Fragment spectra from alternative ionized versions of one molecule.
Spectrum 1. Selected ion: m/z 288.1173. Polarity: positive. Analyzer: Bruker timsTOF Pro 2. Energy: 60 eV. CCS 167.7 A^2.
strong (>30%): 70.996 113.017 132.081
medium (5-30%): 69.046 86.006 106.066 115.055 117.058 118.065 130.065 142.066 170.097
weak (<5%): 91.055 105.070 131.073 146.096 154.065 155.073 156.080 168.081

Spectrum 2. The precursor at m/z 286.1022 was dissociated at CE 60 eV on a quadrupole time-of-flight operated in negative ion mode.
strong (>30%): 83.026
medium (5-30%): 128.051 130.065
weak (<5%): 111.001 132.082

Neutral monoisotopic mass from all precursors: 287.1100 from 288.1173 as [M+H]+; 287.1095 from 286.1022 as [M-H]-.
Formula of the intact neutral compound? C15H17N3OS. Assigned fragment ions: from the [M-H]- precursor, 132.082 C9H10N-, 130.065 C9H8N-. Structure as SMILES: CC(=O)Nc1nc(CN2CCCc3ccccc32)cs1.
